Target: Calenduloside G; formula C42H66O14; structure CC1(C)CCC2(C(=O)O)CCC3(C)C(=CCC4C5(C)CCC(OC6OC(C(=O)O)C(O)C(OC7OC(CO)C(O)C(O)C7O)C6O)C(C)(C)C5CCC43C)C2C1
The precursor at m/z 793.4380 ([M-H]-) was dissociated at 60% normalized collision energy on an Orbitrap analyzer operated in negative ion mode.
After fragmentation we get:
113.024 34; 111.009 20; 101.024 27; 99.009 14; 95.013 20; 89.024 26; 85.029 34; 83.014 12; 75.008 14; 71.014 60; 59.013 100
